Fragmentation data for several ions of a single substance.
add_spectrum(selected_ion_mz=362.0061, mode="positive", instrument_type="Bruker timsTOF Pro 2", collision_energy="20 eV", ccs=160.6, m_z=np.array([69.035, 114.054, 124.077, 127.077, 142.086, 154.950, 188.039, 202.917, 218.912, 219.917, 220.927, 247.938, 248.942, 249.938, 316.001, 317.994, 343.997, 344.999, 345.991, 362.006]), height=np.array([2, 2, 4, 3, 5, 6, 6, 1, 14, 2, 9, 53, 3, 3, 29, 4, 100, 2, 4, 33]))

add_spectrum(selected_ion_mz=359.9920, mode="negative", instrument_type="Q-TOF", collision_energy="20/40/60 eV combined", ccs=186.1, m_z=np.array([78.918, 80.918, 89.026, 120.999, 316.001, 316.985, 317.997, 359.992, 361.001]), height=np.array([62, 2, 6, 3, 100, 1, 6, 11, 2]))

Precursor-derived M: 360.9988 from 362.0061 as [M+H]+; 360.9993 from 359.9920 as [M-H]-.
{"formula": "C13H16BrNO4S", "fragments": "from the [M-H]- precursor, 316.001 C12H15BrNO2S-; 78.918 Br-", "smiles": "CCC1C(C(=O)O)CCN1S(=O)(=O)c1ccccc1Br"}
